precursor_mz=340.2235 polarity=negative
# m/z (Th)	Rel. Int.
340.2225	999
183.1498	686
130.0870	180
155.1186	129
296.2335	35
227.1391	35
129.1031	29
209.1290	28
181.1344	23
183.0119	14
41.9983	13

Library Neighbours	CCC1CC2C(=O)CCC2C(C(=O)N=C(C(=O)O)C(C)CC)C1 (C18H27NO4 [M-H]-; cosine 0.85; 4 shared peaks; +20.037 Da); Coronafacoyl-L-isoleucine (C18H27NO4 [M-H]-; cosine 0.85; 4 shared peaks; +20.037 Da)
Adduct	[M-H]-
Formula	C17H31N3O4
Fragments	183.1498 C10H19N2O-, 155.1186 C8H15N2O-, 130.0870 C6H12NO2-
Class	Amino acids, peptides, and analogues
Groups	carboxylic acid, amide, primary amine, pyrrolidine
Name	diprotin A
Smiles	CCC(C)C(N)C(=O)N1CCCC1C(=O)NC(C(=O)O)C(C)CC
Reported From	Bacillus cereus
Instrument	Orbitrap ID-X, MSn scans merged into one pseudo-MS2
Collision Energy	stepped or merged NCE 20/40/45/60
